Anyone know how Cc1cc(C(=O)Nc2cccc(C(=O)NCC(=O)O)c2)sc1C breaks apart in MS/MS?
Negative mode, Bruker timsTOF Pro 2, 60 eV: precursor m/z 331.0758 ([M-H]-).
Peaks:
m/z:175.049; height:5.2; ion:C9H7N2O2-
m/z:160.027; height:17.7; ion:C8H4N2O2-
m/z:149.071; height:12.9; ion:C8H9N2O-
m/z:145.041; height:9.2; ion:C8H5N2O-
m/z:120.045; height:2.9; ion:C7H6NO-
m/z:118.028; height:3.8; ion:C7H4NO-
m/z:117.046; height:8.0; ion:C7H5N2-
m/z:111.028; height:100.0; ion:C6H7S-
m/z:110.019; height:3.1; ion:C6H6S-
m/z:96.004; height:32.2; ion:C5H4S-
m/z:92.051; height:69.9; ion:C6H6N-
m/z:70.997; height:19.0
